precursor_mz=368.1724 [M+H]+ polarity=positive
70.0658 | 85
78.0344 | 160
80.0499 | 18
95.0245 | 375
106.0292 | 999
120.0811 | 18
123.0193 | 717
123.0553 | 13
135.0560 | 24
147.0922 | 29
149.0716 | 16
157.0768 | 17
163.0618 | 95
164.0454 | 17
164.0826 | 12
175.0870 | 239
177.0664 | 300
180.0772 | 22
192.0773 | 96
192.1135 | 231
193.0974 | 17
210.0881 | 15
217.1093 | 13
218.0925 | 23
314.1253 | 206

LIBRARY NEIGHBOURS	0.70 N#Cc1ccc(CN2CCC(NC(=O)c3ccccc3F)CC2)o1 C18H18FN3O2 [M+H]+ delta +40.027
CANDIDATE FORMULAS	C19H21N5O3 (+1.9 ppm), C14H22ClN9O (+4.2 ppm), C19H21F4N3 (-5.5 ppm); 57 CHNOPSFCl formulas within 10 ppm
FORMULA	C19H21N5O3
DIAGNOSTIC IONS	70.0658 = pyrrolinium (proline/pyrrolidine immonium)
SMILES	c1cnccc1C(=O)N1CCC(NC(=O)c2cnc(OCC3CC3)cn2)C1
NAME	5-(cyclopropylmethoxy)-N-[1-(pyridine-4-carbonyl)pyrrolidin-3-yl]pyrazine-2-carboxamide
INSTRUMENT	Bruker timsTOF Pro 2
COLLISION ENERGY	40 eV
CCS	201.8
